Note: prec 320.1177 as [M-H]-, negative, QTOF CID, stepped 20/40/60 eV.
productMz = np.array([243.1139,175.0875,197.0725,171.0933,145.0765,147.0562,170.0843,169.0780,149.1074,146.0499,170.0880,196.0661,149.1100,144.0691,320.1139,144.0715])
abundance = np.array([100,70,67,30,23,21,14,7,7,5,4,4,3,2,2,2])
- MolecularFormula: C16H20ClN3O2
- Looking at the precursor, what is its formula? C16H19ClN3O2-
- Fragment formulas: 243.1139 C14H15N2O2-, 175.0875 C10H11N2O-, 171.0933 C11H11N2-, 147.0562 C8H7N2O-, 145.0765 C9H9N2-
- Equivalents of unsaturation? 8
- What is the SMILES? CCNc1cc(C)ccc1NC(=O)CCc1c(C)noc1Cl
